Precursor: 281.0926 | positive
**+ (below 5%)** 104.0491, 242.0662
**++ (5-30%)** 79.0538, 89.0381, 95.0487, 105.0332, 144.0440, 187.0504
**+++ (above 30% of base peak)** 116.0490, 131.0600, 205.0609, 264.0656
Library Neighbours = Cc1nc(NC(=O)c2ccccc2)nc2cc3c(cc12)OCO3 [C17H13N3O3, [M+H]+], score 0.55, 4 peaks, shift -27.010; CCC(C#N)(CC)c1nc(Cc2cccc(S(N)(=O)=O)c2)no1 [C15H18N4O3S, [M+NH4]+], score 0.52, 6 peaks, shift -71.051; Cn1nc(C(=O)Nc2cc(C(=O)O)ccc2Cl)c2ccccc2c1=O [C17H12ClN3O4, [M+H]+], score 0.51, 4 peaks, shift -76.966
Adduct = [M+H]+
Formula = C16H12N2O3
Fragments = 264.0656 C16H10NO3+, 205.0609 C10H9N2O3+, 187.0504 C10H7N2O2+, 144.0440 C9H6NO+, 116.0490 C8H6N+, 95.0487 C6H7O+, 79.0538 C6H7+
Neutral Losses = H3N (ammonia) to 264.0656
Smiles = NC(=O)c1nc(-c2ccccc2)oc1Oc1ccccc1
Instrument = Orbitrap ID-X
Collision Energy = NCE 15/20/60 merged
